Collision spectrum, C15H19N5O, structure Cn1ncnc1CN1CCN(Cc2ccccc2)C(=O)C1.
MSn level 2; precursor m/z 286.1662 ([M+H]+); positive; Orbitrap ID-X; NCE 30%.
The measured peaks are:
72.081;0.04 (C4H10N+)
91.054;0.16 (C7H7+)
113.071;0.02 (C5H9N2O+)
132.081;0.06 (C9H10N+)
134.096;0.09 (C9H12N+)
139.098;0.07 (C6H11N4+)
153.113;0.03 (C7H13N4+)
174.102;0.03
175.123;1.00 (C11H15N2+)
203.118;0.88 (C12H15N2O+)
258.171;0.09 (C14H20N5+)
286.166;0.03 (C15H20N5O+)
